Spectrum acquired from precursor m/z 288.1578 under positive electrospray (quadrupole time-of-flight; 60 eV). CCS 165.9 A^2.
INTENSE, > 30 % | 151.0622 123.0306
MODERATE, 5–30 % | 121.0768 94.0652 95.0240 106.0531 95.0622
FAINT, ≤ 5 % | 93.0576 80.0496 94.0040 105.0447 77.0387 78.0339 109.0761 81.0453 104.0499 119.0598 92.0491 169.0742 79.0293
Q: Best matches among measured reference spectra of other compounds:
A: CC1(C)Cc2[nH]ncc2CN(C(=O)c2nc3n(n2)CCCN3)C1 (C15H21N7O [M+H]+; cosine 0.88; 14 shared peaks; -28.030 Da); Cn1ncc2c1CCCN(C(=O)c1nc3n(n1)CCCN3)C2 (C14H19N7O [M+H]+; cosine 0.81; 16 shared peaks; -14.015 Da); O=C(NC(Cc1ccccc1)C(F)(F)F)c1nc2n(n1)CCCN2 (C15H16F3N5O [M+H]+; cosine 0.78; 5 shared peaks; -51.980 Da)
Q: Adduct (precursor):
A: [M+H]+
Q: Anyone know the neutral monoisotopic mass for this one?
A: 287.1495
Q: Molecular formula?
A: C13H17N7O
Q: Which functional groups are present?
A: amide; pyrazole
Q: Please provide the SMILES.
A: O=C(c1nc2n(n1)CCCN2)N1CCCc2n[nH]cc2C1
